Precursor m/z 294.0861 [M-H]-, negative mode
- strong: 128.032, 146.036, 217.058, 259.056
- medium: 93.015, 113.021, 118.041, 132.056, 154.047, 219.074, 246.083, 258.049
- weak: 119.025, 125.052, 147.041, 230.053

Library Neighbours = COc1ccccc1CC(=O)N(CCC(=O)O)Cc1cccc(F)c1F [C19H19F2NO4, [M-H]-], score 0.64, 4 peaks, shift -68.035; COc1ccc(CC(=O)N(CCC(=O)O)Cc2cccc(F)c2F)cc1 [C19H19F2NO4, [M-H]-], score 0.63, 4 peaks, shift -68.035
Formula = C14H12F3N3O
Fragments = 259.056 C13H7F2N3O-; 146.036 C7H4N3O-; 128.032 C6H4F2N-
Smiles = CN(CC(=O)Nc1cc(F)cc(F)c1)c1ncccc1F
Instrument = Bruker timsTOF Pro 2
Collision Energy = 40 eV
Ccs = 177.0
